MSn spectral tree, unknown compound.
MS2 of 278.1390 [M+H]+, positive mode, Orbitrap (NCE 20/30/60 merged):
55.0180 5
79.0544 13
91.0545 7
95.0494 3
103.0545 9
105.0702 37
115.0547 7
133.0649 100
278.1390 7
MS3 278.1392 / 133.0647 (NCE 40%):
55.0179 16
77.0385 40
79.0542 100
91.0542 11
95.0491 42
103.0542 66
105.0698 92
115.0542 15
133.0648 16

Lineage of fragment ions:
C15H20NO4+, minus C6H11NO3 gives C9H9O+
Q: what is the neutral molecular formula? C15H19NO4. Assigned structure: CCc1ccccc1C(=O)N1CCC(OC)(C(=O)O)C1. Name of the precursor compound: 1-(2-ethylbenzoyl)-3-methoxypyrrolidine-3-carboxylic acid.
